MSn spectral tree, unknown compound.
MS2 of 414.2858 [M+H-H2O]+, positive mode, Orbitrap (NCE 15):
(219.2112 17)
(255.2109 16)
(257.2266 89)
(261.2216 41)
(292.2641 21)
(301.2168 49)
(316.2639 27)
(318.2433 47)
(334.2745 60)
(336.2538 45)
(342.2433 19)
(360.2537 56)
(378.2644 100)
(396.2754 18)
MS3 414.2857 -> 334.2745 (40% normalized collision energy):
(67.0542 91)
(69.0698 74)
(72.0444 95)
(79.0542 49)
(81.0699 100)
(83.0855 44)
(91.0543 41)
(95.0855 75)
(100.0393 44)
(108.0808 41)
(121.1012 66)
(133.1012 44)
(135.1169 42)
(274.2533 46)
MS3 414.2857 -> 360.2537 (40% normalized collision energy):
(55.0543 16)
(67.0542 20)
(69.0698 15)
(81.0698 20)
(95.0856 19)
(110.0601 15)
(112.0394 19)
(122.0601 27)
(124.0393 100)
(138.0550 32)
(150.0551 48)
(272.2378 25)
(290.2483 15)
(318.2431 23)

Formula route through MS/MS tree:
C22H40NO6+ -(CH4O4)-> C21H36NO2+
C22H40NO6+ -(H6O3)-> C22H34NO3+
Write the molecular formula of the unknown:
C22H41NO7
To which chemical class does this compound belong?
Sphingolipids / Ceramides
npclassifier:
Fatty acids / Sphingolipids / Sphingoid bases
Suggested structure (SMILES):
C(=CCCCCCCC(O)CCCCCC)C(O)C(O)C(O)C(NC(C)=O)C(=O)O
So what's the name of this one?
Sphingofungin D
